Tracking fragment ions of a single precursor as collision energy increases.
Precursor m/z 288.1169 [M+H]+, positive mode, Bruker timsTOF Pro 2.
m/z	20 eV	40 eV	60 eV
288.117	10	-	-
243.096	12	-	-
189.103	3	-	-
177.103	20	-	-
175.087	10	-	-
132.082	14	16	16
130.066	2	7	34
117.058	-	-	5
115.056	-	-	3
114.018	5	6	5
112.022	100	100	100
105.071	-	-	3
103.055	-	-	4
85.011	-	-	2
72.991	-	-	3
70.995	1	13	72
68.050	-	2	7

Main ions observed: 243.096 C14H15N2S+; 177.103 C10H13N2O+; 175.087 C10H11N2O+; 132.082 C9H10N+; 130.066 C9H8N+; 112.022 C5H6NS+. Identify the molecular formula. C15H17N3OS. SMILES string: Cc1ncc(CN2Cc3ccccc3CC2C(N)=O)s1.
